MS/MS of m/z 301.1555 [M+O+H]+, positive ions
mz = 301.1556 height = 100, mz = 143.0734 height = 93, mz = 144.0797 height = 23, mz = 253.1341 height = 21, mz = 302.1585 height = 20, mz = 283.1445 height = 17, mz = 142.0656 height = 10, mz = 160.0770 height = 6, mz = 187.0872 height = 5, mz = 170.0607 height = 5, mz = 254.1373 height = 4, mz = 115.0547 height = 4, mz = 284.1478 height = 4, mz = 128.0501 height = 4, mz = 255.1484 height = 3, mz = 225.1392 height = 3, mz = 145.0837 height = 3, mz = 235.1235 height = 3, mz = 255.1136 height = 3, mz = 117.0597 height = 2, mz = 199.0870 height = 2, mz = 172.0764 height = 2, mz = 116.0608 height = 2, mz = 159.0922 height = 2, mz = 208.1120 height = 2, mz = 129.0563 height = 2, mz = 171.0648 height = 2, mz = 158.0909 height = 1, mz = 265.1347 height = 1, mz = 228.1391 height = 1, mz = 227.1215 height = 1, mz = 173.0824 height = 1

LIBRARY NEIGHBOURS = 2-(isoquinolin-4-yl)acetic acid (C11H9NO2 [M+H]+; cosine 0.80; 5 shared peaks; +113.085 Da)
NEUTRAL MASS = 284.1525
FORMULA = C17H20N2O2
PRECURSOR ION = C17H21N2O3+
FRAGMENTS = 283.1445 C17H19N2O2+; 253.1341 C16H17N2O+; 187.0872 C11H11N2O+; 143.0734 C10H9N+; 142.0656 C10H8N+
SMILES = Cc1ccc2cc(C(=O)NC3CC(C)(O)C3)c(C)nc2c1
INSTRUMENT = Bruker timsTOF Pro 2
COLLISION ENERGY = 20/40/60 eV combined
CCS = 176.5
